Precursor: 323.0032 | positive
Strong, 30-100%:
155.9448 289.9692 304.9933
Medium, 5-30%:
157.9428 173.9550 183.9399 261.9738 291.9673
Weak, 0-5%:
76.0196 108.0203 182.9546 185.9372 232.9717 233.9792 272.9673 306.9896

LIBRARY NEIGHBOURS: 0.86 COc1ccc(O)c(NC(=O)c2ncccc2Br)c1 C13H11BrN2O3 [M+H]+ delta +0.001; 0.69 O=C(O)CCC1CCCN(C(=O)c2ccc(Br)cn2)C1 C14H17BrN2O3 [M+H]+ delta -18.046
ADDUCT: [M+H]+
NEUTRAL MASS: 321.9953
FORMULA: C13H11BrN2O3
GROUPS: amide, phenol, methoxy, benzene ring, pyridine, aryl bromide
SMILES: c1ccc(NC(=O)c2ccc(Br)cn2)c(O)c1OC
INSTRUMENT: Bruker timsTOF Pro 2
COLLISION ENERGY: 40 eV
CCS: 161.2
